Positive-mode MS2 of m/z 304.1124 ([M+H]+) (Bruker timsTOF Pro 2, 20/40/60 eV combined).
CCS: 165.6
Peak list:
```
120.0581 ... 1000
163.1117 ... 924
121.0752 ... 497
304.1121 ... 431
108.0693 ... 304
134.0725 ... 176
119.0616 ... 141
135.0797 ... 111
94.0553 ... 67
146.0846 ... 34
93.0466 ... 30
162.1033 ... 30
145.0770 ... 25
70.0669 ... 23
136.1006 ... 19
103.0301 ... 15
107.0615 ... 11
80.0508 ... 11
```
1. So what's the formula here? C15H17N3O2S
2. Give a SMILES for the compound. O=S(=O)(Nc1cccnc1N1CCCC1)c1ccccc1
